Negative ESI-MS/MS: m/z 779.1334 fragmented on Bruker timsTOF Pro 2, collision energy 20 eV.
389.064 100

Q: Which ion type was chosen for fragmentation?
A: [2M-H]-
Q: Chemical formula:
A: C15H14ClF3N4O3
